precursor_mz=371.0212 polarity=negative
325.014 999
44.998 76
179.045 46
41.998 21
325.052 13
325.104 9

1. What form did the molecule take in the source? [M+HCOO]-
2. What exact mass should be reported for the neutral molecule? 326.0225
3. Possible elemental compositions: C8H9F3N6OS2 (-0.4 ppm), C14H12Cl2N2O3 (+1.5 ppm), C14H8F2O7 (-2.5 ppm), C10H10ClF3N4OS (+4.3 ppm); 56 CHNOPSFCl formulas within 5 ppm
4. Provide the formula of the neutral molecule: C14H12Cl2N2O3
5. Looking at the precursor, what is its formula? C15H13Cl2N2O5-
6. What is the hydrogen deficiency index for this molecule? 9
7. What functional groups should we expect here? amide; benzene ring; furan; aryl chloride
8. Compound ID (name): N-(2-{[(2,4-dichlorophenyl)carbonyl]amino}ethyl)furan-2-carboxamide
9. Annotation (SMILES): O=C(NCCNC(=O)c1ccc(Cl)cc1Cl)c1ccco1
10. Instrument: Orbitrap ID-X
11. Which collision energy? NCE 15
